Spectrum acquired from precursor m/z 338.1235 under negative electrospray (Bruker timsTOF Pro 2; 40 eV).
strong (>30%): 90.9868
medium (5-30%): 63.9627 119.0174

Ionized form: [M-H]-. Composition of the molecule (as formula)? C17H22FNO3S. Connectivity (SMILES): O=C(NCC1(c2ccc(F)cc2)CCCC1)C1CCCS1(=O)=O.
